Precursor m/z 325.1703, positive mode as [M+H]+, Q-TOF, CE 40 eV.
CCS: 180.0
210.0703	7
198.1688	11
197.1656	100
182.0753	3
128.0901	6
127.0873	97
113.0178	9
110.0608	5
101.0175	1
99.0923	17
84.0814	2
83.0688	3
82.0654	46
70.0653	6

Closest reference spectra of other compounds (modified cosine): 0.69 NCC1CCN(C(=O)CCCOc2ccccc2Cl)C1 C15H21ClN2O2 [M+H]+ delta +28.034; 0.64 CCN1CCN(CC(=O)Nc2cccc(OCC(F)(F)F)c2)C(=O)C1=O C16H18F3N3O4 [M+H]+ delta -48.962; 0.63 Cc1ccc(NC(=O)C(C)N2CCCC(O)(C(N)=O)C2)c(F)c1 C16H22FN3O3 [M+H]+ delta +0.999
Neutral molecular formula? C15H24N4O2S
Which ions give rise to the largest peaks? 210.0703 C9H12N3OS+; 197.1656 C11H21N2O+; 127.0873 C6H11N2O+; 113.0178 C4H5N2S+; 110.0608 C6H8NO+; 99.0923 C5H11N2+; 82.0654 C5H8N+; 70.0653 C4H8N+
Structure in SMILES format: CCC(C)(C)NC(=O)CN1CCCC1C(=O)Nc1nccs1
